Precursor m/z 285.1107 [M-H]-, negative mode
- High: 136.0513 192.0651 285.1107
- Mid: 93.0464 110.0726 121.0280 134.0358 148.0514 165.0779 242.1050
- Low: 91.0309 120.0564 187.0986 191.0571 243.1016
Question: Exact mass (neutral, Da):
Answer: 286.1178
Question: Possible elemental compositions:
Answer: C13H14N6O2 (+0.5 ppm), C13H16F6 (+8.2 ppm), C8H20FN4O4P (-9.2 ppm); 35 CHNOPSFCl formulas within 10 ppm
Question: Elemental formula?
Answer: C13H14N6O2
Question: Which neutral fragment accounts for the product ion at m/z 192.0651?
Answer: C5H5N2
Question: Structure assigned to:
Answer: N-(3-ethyl-1H-pyrazol-5-yl)-2-{3-oxo-2H,3H-[1,2,4]triazolo[4,3-a]pyridin-2-yl}acetamide
Question: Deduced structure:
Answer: CCc1cc(NC(=O)Cn2nc3ccccn3c2=O)[nH]n1
Question: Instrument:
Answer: Bruker timsTOF Pro 2
Question: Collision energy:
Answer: stepped 20/40/60 eV
Question: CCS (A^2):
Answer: 171.5
